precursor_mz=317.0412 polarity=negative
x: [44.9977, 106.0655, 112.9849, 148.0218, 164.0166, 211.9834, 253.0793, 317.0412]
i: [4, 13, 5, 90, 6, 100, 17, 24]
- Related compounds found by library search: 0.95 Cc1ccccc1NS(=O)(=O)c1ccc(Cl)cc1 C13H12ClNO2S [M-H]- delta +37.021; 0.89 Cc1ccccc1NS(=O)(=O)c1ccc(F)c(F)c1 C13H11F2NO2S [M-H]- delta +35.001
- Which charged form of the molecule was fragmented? [M-H]-
- Possible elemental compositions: C10H6F4N6O2 (-1.1 ppm), C10H7ClN10O (-2.5 ppm), C15H14N2O2S2 (-3.8 ppm); 40 CHNOPSFCl formulas within 5 ppm
- Give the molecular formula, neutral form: C15H14N2O2S2
- Proposed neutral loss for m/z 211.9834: C7H7N
- SMILES: Cc1nc2ccc(S(=O)(=O)Nc3ccccc3C)cc2s1
- Instrument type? Orbitrap ID-X
- CE: NCE 45%
